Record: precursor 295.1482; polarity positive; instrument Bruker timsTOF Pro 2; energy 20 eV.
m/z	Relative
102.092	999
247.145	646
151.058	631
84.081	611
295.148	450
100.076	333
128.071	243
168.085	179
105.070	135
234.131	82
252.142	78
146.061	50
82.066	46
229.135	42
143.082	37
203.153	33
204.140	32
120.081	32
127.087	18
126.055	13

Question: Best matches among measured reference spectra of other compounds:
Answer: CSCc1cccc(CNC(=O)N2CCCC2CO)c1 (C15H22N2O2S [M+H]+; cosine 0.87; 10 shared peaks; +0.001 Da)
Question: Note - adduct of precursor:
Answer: [M+H]+
Question: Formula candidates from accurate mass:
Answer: C15H19F5 (+0.8 ppm), C15H22N2O2S (+2.5 ppm), C7H18F4N6O2 (-6.2 ppm), C17H23ClO2 (+7.7 ppm); 24 CHNOPSFCl formulas within 10 ppm
Question: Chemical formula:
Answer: C15H22N2O2S
Question: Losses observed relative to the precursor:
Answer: CH4S (methanethiol) to 247.145
Question: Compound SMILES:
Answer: CSCc1cccc(CNC(=O)N2CCCC(O)C2)c1
Question: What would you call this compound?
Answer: 3-hydroxy-N-({3-[(methylsulfanyl)methyl]phenyl}methyl)piperidine-1-carboxamide
